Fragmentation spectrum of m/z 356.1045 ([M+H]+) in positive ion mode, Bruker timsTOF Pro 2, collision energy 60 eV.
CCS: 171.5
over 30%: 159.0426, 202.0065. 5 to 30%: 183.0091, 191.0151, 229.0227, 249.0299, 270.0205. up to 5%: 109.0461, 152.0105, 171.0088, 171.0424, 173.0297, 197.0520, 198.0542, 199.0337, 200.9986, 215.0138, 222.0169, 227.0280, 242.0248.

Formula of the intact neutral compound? C16H16F3N3OS. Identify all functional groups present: amide; secondary amine; benzene ring; piperazine; thiazole; trifluoromethyl. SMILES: O=C(c1csc(Cc2cccc(C(F)(F)F)c2)n1)N1CCNCC1.
